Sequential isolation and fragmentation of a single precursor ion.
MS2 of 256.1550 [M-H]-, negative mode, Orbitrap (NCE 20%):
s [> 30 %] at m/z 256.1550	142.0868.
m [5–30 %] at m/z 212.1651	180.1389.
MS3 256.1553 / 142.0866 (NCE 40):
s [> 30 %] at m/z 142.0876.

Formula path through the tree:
C13H22NO4-, minus C6H10O2 gives C7H12NO2-
Question: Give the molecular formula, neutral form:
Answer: C13H23NO4
Question: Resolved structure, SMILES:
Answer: COC(C)CCC(=O)N1CCCC(C)(C(=O)O)C1
